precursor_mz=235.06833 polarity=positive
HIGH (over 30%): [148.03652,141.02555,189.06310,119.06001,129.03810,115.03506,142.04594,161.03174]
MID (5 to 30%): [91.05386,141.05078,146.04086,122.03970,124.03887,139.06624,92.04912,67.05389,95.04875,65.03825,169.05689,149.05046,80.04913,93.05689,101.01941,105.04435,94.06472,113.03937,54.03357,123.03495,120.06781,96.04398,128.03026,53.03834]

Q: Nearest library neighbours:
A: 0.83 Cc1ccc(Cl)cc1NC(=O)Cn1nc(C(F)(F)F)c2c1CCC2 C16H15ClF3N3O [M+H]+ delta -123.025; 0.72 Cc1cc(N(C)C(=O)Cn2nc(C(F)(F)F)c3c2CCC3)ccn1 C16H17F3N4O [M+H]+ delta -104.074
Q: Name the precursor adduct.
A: [M+H]+
Q: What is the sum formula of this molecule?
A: C9H9F3N2O2
Q: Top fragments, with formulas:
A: 189.06310 C8H8F3N2+; 169.05689 C8H7F2N2+; 161.03174 C6H4F3N2+; 142.04594 C7H6F2N+; 141.02555 C6H3F2N2+; 139.06624 C7H8FN2+; 119.06001 C7H7N2+; 92.04912 C6H6N+
Q: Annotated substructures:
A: carboxylic acid, pyrazole, trifluoromethyl
Q: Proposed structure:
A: C(=O)(O)Cn1nc(C(F)(F)F)c2c1CCC2
Q: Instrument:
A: Orbitrap ID-X
Q: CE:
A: NCE 60%
